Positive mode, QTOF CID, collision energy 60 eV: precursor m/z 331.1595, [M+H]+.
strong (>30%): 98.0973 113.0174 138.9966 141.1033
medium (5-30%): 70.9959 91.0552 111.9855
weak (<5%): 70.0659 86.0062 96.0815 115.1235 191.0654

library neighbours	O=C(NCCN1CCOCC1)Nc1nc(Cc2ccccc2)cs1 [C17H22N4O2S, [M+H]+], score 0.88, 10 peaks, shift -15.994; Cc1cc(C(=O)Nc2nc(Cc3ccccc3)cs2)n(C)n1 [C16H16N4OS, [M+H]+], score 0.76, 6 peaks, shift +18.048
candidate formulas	C17H22N4OS (+2.4 ppm), C22H19FN2 (-3.0 ppm), C13H22N4O6 (-5.2 ppm), C11H22ClF3N6 (-7.4 ppm), C21H24ClF (-8.6 ppm); 46 CHNOPSFCl formulas within 10 ppm
formula	C17H22N4OS
precursor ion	C17H23N4OS+
fragments	141.1033 C7H13N2O+; 138.9966 C5H3N2OS+; 113.0174 C4H5N2S+
diagnostic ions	91.0552 = benzyl/tropylium
smiles	CN1CCC(NC(=O)Nc2nc(Cc3ccccc3)cs2)CC1
